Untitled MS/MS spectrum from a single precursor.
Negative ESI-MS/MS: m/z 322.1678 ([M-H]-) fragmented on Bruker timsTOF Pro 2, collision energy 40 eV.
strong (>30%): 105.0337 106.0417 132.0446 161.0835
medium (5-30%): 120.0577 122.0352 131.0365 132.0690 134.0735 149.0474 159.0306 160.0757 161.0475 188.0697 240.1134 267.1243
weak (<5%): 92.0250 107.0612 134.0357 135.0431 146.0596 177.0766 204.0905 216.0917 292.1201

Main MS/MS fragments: 188.0697 C9H8N4O-; 161.0835 C8H9N4-; 161.0475 C7H5N4O-; 160.0757 C10H10NO-; 159.0306 C7H3N4O-; 131.0365 C6H3N4-; 120.0577 C6H6N3-; 106.0417 C5H4N3-. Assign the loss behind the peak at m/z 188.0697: C9H12N. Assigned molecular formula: C18H21N5O. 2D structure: CCn1cc(-c2n[nH]cc2C(=O)NCCc2cccc(C)c2)cn1.
